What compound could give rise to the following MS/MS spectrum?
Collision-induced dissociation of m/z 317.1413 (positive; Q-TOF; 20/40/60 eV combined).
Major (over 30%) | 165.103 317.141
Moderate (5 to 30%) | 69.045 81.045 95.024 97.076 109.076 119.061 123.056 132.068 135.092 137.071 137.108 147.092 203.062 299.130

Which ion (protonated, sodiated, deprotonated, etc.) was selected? [M+H]+
What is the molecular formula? C16H17FN4O2
Moieties: aniline nitrogen; benzene ring; imidazole; aryl fluoride
Annotation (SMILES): CCn1ccnc1C1OCCC1Nc1nc2cc(F)ccc2o1
